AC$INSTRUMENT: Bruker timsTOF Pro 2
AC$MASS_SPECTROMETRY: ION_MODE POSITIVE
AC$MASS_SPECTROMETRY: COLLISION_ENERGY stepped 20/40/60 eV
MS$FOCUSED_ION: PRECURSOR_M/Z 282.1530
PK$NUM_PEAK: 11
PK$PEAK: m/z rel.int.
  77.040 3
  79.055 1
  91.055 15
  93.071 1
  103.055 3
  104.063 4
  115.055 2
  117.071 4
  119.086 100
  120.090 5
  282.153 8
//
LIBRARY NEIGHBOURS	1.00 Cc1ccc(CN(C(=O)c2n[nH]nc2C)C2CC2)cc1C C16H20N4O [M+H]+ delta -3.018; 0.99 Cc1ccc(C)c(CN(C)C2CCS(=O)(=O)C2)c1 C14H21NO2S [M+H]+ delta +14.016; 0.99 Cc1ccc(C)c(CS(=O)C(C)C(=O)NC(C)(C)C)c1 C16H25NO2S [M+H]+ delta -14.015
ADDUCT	[M+H]+
NEUTRAL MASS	281.1449
FORMULA	C15H23NO2S
FRAGMENTS	119.086 C9H11+, 117.071 C9H9+, 104.063 C8H8+, 103.055 C8H7+, 91.055 C7H7+
SMILES	Cc1ccc(CN2CCCC(S(C)(=O)=O)C2)cc1C
NAME	1-[(3,4-dimethylphenyl)methyl]-3-methanesulfonylpiperidine
